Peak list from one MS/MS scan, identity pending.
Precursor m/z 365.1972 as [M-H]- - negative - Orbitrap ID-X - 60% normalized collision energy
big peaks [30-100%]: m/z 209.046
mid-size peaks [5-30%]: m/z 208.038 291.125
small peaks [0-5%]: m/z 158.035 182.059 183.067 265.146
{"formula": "C21H26N4O2", "smiles": "CCC(C)OC(=O)c1c(N)n(C2CCCCC2)c2nc3ccccc3nc12"}
